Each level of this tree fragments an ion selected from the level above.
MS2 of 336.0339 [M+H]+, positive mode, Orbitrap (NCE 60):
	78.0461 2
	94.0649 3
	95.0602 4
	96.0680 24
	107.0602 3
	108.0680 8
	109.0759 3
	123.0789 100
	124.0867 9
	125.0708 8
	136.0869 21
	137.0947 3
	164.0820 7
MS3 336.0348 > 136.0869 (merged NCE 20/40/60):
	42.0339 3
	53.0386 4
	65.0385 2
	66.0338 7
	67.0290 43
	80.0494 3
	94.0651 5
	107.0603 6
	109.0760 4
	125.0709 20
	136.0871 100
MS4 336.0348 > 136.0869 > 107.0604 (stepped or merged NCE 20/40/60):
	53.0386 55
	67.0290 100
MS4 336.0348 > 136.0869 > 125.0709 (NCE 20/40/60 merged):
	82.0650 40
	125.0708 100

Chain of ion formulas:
C14H15BrN3O2+ -(C7H5BrO2)-> C7H10N3+ -(CH3N)-> C6H7N2+
formula	C14H14BrN3O2
smiles	Cc1cc(C)nc(NC(=O)COc2ccc(Br)cc2)n1
